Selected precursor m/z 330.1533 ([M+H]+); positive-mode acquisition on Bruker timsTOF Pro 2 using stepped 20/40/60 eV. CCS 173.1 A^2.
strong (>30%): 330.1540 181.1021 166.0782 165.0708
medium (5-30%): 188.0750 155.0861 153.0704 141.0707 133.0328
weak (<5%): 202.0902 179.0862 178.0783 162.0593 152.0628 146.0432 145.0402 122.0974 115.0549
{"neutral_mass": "329.1449", "precursor_ion": "C19H24NO2S+", "fragments": "188.0750 C8H14NO2S+; 181.1021 C14H13+; 166.0782 C13H10+; 165.0708 C13H9+; 155.0861 C12H11+; 153.0704 C12H9+; 141.0707 C11H9+; 133.0328 C5H9O2S+", "formula": "C19H23NO2S", "rdbe": "9", "groups": "tertiary amine, benzene ring, pyrrolidine", "smiles": "c1(C2CCCN2CC2CCS(=O)(=O)C2)cccc2ccccc12"}
